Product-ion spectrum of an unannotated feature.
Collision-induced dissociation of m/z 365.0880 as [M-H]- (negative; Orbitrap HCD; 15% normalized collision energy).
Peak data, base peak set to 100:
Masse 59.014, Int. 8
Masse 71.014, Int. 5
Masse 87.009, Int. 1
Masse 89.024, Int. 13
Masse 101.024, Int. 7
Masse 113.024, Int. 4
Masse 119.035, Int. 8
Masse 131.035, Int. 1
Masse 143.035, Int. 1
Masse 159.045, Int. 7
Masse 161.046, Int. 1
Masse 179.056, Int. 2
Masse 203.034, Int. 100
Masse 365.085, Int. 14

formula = C17H18O9
smiles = OC(=O)C=Cc1ccc2occc2c1OC1OC(CO)C(O)C(O)C1O
